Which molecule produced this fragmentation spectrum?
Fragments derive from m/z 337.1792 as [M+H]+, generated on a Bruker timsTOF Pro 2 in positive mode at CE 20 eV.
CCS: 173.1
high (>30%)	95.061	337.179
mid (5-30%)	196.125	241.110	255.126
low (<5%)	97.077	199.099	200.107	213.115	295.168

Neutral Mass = 336.1710
Fragments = 295.168 C13H20FN6O+; 255.126 C11H16FN4O2+; 241.110 C10H14FN4O2+; 199.099 C8H12FN4O+; 196.125 C10H15FN3+
Formula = C15H21FN6O2
Rdbe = 8
Smiles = o1nc(C(=O)N(C)CC2CC(F)CN2Cc2ccnn2C)nc1C
